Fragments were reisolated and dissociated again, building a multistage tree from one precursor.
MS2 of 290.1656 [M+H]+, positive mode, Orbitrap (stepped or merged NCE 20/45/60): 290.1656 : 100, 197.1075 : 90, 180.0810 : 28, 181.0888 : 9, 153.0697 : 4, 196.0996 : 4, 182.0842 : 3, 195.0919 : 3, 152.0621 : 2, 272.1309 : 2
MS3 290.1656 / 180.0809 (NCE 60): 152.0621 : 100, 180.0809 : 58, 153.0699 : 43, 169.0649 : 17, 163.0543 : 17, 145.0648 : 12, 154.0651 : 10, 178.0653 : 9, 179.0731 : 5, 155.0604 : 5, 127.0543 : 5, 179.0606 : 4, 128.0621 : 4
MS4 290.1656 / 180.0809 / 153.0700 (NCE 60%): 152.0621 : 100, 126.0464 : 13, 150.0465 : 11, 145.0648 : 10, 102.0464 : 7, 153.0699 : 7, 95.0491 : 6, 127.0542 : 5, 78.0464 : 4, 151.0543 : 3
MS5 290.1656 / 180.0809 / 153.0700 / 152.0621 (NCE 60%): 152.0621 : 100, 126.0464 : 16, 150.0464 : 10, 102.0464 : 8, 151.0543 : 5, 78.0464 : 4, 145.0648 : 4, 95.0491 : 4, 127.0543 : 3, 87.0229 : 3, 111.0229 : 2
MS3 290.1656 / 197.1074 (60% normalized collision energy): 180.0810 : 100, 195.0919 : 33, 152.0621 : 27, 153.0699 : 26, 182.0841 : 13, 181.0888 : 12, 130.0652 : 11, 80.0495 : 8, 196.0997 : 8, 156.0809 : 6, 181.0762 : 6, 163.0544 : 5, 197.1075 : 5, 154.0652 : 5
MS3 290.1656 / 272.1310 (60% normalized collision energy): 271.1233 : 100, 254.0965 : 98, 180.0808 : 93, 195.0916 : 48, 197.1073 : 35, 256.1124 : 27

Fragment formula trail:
C19H20N3+, minus C6H10N2 gives C13H10N+, minus CHN gives C12H9+, minus H gives C12H8+
C19H20N3+, minus C6H7N gives C13H13N2+
C19H20N3+, minus H4N gives C19H16N2+
Formula: C19H19N3
Class: Benzenoids / Triphenyl compounds
Smiles: Nc1ccc(C(c2ccc(N)cc2)c2ccc(N)cc2)cc1
